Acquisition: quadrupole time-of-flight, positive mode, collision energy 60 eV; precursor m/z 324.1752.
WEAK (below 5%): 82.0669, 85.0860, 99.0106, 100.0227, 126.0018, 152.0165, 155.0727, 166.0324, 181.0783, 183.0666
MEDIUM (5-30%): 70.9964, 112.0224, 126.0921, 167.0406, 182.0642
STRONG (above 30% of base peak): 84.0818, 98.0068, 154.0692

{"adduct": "[M+H]+", "formula": "C16H25N3O2S", "fragments": "182.0642 C9H12NOS+, 167.0406 C8H9NOS+, 154.0692 C8H12NS+, 98.0068 C4H4NS+, 84.0818 C5H10N+", "name": "N-(1-acetylpiperidin-4-yl)-2-(2-tert-butyl-1,3-thiazol-4-yl)acetamide", "smiles": "CC(=O)N1CCC(NC(=O)Cc2csc(C(C)(C)C)n2)CC1"}
